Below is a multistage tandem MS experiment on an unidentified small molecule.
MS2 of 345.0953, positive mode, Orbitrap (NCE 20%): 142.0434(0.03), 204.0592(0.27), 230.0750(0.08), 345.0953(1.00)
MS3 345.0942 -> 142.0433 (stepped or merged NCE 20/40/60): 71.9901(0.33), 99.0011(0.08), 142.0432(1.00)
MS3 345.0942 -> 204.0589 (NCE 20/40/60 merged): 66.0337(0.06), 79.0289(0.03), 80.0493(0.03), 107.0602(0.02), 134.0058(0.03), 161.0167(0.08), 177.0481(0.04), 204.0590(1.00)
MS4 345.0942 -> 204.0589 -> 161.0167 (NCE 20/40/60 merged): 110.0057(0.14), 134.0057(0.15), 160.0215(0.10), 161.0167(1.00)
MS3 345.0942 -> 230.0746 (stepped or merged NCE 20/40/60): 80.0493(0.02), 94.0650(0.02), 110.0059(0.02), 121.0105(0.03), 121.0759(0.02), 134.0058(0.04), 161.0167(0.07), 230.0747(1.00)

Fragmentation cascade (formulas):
C15H17N6S2+ -(C10H9N3S)-> C5H8N3S+
C15H17N6S2+ -(C5H7N3S)-> C10H10N3S+ -(C2H5N)-> C8H5N2S+
C15H17N6S2+ -(C3H5N3S)-> C12H12N3S+
Adduct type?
[M+H]+
Formula:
C15H16N6S2
Structure, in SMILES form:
c1(-c2cccs2)ccc(N2CCN(c3nnc(C)s3)CC2)nn1
